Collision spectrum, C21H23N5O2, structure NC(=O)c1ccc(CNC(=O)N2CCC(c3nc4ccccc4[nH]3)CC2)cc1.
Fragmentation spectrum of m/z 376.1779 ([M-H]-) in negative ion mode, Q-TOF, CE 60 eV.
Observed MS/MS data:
mz,intensity,formula
117.0457,2,C7H5N2-
130.0533,3,C8H6N2-
131.0612,3,C8H7N2-
143.0614,12,C9H7N2-
156.0689,5,C10H8N2-
169.0771,5,C11H9N2-
170.0718,2,C10H8N3-
198.1035,21,C12H12N3-
200.1197,100,C12H14N3-
CCS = 185.8
